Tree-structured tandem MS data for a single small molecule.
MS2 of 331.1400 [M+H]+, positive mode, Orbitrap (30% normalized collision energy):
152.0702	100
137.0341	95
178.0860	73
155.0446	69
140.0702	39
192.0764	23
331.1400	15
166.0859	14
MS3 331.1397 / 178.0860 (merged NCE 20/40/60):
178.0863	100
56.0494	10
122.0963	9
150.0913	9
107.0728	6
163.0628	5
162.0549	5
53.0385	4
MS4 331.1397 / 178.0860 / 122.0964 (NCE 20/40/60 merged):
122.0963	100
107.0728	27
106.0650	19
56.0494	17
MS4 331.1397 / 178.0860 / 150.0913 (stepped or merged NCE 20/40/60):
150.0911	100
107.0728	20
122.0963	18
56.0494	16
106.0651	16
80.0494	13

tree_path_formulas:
C16H19N4O4+, minus C6H7N3O2 gives C10H12NO2+, minus C2O2 gives C8H12N+
C16H19N4O4+, minus C6H7N3O2 gives C10H12NO2+, minus CO gives C9H12NO+
1. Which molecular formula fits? C16H18N4O4
2. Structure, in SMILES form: Cc1cc(OC2CN(C(=O)c3ccc(=O)n(C)n3)C2)cc(=O)n1C
